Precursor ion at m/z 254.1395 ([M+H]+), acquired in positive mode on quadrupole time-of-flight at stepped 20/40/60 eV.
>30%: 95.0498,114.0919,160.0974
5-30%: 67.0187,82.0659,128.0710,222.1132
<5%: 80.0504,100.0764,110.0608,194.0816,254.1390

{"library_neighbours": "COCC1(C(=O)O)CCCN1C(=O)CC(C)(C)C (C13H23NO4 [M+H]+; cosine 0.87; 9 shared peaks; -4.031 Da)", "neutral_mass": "253.1314", "formula": "C13H19NO4", "fragments": "160.0974 C7H14NO3+, 128.0710 C6H10NO2+, 114.0919 C6H12NO+, 95.0498 C6H7O+, 82.0659 C5H8N+", "name": "1-(2-cyclobutylideneacetyl)-2-(methoxymethyl)pyrrolidine-2-carboxylic acid", "smiles": "COCC1(C(=O)O)CCCN1C(=O)C=C1CCC1"}
